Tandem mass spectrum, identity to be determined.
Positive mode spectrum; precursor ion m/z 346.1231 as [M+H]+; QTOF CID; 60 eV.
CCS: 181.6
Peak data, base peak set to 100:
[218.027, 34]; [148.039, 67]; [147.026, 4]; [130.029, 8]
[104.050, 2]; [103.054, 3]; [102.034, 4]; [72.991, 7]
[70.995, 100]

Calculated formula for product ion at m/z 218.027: C11H8NO2S+
What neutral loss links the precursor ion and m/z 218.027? C6H12N2O
Which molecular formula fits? C17H19N3O3S
Key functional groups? carboxylic acid; lactam; tertiary amine; benzene ring; piperazine; thiazole
Give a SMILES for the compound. C1CN(Cc2csc(-c3cccc(C(=O)O)c3)n2)C(C)(C)C(=O)N1
